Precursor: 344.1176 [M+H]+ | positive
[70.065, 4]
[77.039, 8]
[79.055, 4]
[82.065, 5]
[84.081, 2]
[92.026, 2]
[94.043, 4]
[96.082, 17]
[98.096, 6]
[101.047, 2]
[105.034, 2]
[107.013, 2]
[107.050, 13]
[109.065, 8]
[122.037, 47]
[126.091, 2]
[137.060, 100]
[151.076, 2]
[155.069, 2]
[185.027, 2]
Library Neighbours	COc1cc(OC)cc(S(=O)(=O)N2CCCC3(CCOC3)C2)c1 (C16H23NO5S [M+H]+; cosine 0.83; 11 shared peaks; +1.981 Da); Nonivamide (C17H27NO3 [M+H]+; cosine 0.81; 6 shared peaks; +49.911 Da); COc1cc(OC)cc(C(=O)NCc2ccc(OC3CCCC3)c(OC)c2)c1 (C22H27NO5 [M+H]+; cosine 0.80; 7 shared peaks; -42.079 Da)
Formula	C15H21NO6S
Smiles	COc1cc(OC)cc(S(=O)(=O)N2CCC(C(=O)O)C(C)C2)c1
Instrument	Bruker timsTOF Pro 2
Collision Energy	40 eV
Ccs	175.1
